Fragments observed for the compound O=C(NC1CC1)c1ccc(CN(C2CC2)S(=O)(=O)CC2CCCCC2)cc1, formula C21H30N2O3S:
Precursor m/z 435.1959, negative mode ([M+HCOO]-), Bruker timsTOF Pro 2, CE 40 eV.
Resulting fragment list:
mz: 161.0637, 172.0745, 216.1068, 389.1902
Height: 6, 7, 100, 35
ion: C7H13O2S-, -, C10H18NO2S-, C21H29N2O3S-
Ion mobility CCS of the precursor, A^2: 199.5
